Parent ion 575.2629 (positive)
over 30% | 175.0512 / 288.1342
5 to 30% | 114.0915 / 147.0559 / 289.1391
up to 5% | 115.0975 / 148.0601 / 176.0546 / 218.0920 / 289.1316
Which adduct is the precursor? [2M+H]+. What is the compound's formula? C15H17N3O3. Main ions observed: 288.1342 C15H18N3O3+, 175.0512 C9H7N2O2+, 147.0559 C8H7N2O+. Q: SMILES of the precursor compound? O=C(Cn1c(=O)[nH]c2ccccc21)N1CCOCC12CC2. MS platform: Bruker timsTOF Pro 2. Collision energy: 40 eV. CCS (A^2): 234.7.
